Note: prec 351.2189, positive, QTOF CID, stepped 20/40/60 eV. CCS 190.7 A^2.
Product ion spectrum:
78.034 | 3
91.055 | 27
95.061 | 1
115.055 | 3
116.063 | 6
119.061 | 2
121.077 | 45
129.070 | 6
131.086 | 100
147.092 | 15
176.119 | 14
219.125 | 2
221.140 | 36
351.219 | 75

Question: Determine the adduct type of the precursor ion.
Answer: [M+H]+
Question: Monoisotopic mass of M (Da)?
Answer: 350.2107
Question: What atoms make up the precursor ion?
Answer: C21H27N4O+
Question: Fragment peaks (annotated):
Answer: 221.140 C11H17N4O+; 131.086 C10H11+; 121.077 C7H9N2+
Question: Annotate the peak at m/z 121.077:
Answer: C7H9N2+
Question: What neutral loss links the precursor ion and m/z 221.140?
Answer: C10H10
Question: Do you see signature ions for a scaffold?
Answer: 91.055 = benzyl/tropylium
Question: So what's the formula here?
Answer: C21H26N4O
Question: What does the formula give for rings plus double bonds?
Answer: 11
Question: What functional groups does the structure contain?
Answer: amide, tertiary amine, aniline nitrogen, benzene ring, pyridine, piperazine
Question: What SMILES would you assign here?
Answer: C1CN(CC(=O)NC2CCCc3ccccc32)CCN1c1ccccn1
Question: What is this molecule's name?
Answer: 2-[4-(pyridin-2-yl)piperazin-1-yl]-N-(1,2,3,4-tetrahydronaphthalen-1-yl)acetamide
